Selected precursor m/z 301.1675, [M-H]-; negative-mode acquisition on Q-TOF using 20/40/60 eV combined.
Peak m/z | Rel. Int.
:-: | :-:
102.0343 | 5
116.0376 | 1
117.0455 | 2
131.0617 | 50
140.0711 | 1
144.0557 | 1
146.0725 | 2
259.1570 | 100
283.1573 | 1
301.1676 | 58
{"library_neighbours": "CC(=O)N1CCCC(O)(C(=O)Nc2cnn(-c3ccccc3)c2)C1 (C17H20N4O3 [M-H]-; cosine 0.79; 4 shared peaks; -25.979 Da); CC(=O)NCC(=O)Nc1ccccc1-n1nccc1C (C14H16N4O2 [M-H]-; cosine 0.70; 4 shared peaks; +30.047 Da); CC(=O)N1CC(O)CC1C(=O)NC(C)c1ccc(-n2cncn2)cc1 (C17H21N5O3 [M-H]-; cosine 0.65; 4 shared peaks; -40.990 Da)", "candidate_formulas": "C16H22N4O2 (+1.7 ppm), C13H23FN4O3 (-2.1 ppm), C14H27N2O3P (-3.8 ppm), C11H22F4N4O (+6.0 ppm), C15H26O6 (+6.1 ppm); 16 CHNOPSFCl formulas within 10 ppm", "formula": "C16H22N4O2", "smiles": "CC(=O)NC(C(=O)NCc1nc2ccccc2n1C)C(C)C"}
